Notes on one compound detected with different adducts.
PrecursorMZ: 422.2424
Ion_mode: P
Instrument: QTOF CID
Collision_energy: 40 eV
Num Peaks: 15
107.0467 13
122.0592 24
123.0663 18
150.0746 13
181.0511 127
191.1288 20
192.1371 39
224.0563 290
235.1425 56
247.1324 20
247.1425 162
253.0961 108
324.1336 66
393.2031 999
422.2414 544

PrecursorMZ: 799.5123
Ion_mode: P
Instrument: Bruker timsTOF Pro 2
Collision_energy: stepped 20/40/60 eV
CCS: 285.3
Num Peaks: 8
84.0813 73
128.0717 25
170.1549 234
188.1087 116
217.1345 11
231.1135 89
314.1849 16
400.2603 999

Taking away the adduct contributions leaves 399.2532 from 422.2424 as [M+Na]+, 399.2525 from 799.5123 as [2M+H]+.
Q: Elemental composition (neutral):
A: C23H33N3O3
Q: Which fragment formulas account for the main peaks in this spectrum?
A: from the [M+Na]+ precursor, 393.2031 C21H28N3NaO3+; 253.0961 C15H13N2O2+; 247.1425 C12H20N2NaO2+; 235.1425 C11H20N2NaO2+; 224.0563 C11H9N2NaO2+
Q: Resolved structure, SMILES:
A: CCOc1cccc2[nH]cc(CCNC(=O)N3CCC(OC4CCCC4)CC3)c12
